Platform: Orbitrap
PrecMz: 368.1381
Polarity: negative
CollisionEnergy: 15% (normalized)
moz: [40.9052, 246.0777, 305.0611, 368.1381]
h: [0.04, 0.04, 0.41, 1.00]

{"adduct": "[M+Cl]-", "candidate_formulas": "C15H25F2N3OS (+0.2 ppm), C17H23N3O4 (-0.5 ppm), C12H24ClN7O2 (+2.1 ppm); 18 CHNOPSFCl formulas within 5 ppm", "formula": "C17H23N3O4", "smiles": "COC(=O)N1CCc2ccc(NC(=O)NC3CCOCC3)cc2C1"}
